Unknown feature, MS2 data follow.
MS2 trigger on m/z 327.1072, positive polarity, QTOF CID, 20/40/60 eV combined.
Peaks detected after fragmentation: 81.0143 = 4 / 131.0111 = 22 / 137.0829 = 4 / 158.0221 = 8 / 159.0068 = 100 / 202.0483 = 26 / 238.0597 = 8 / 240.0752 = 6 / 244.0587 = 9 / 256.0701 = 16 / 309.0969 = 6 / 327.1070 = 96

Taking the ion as [M+H]+, the neutral mass is 327.1072 - 1.0073 = 326.0999 Da.
Formula: C14H13F3N4O2, +2.6 ppm, RDBE 9 (one of 68 candidates at 10 ppm).
How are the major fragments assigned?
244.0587 C11H9F3NO2+, loss of C3H5N3
202.0483 C9H7F3NO+, loss of C5H7N3O
159.0068 C7H2F3O+, loss of C7H12N4O
158.0221 C7H3F3N+, loss of C7H11N3O2
131.0111 C6H2F3+, loss of C8H12N4O2
Bond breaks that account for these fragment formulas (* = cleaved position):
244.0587 *C1CN(C(=O)c2c(F)ccc(F)c2F)CCO1
159.0068 *C(=O)c1c(F)ccc(F)c1F
131.0111 *c1c(F)ccc(F)c1F
The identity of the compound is Cc1n[nH]c(C2CN(C(=O)c3c(F)ccc(F)c3F)CCO2)n1, formula C14H13F3N4O2.
